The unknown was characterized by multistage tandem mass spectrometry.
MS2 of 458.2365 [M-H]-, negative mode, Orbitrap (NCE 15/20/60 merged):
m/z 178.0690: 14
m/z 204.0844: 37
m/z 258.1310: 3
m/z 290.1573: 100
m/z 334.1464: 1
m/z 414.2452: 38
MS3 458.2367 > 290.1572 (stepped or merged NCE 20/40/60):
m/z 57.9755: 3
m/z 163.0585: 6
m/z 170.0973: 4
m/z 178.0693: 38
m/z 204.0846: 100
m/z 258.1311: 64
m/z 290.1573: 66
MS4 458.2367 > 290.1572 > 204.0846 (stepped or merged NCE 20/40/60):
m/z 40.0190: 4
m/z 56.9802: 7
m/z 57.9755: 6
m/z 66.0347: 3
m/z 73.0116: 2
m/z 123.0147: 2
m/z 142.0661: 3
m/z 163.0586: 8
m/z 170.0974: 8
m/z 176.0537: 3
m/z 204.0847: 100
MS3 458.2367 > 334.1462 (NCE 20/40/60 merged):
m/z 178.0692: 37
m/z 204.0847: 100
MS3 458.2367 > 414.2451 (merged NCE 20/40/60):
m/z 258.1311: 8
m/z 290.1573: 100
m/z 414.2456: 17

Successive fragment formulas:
C26H36NO4S- -(C9H12O3)-> C17H24NOS- -(C5H10O)-> C12H14NS-
C26H36NO4S- -(CO2)-> C25H36NO2S-
Question: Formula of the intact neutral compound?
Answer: C26H37NO4S
Question: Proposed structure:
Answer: C(=O)(C1CCC(C)CC1)N(c1cc(C2=CCCCC2)sc1C(=O)O)C1CCC(OC)CC1
